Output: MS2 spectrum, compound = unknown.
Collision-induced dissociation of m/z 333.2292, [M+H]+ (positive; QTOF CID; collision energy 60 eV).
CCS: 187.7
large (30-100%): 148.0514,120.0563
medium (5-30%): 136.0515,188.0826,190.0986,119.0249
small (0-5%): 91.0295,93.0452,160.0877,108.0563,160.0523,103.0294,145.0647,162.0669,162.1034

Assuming [M+H]+, what neutral mass results? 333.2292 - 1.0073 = 332.2219 Da.
Against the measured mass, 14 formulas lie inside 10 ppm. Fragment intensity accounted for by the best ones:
C15H29FN4O3 -1.3 ppm, 96%
C18H28N4O2 +2.1 ppm, 100%
C16H33N2O3P -2.9 ppm, 96%
C17H33ClN2O2 -3.4 ppm, 93%
C18H28N4O2 is favoured by the fragmentation data (+2.1 ppm; RDBE 7).
So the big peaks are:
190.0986 C10H12N3O+, loss of C8H17NO
188.0826 C10H10N3O+, loss of C8H19NO
148.0514 C7H6N3O+, loss of C11H23NO
136.0515 C6H6N3O+, loss of C12H23NO
120.0563 C6H6N3+, loss of C12H23NO2
119.0249 C6H3N2O+, loss of C12H26N2O
91.0295 C5H3N2+, loss of C13H26N2O2
Bond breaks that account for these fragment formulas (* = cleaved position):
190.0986 *C(=O)Nc1cccnc1N1CCCC1
188.0826 *C(=O)Nc1cccnc1N1CCCC1
119.0249 *C(=O)Nc1cccnc1*
91.0295 *Nc1cccnc1*
Compound: CC(C)(C)C1CN(C(=O)Nc2cccnc2N2CCCC2)CCO1; Formula: C18H28N4O2
